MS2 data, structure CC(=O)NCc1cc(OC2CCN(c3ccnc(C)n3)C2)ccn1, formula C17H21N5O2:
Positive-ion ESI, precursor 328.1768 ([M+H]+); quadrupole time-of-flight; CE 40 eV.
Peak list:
high, above 30% of base peak:
162.104
mid, 5-30%:
93.046 108.045 122.073 125.072 134.073 149.072 167.083
Collision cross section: 166.5
